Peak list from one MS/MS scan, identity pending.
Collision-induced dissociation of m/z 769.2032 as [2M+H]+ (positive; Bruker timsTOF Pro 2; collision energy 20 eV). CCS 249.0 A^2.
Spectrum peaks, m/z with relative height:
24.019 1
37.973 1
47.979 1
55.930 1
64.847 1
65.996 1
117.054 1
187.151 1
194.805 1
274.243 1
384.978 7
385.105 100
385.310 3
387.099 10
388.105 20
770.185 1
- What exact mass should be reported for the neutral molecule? 384.0965
- Precursor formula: C34H33Cl2F6N8O2+
- Identify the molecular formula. C17H16ClF3N4O
- RDBE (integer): 10
- Give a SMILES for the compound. O=C(NCc1nnc(C2CC2)n1C1CC1)c1cc(Cl)cc(C(F)(F)F)c1
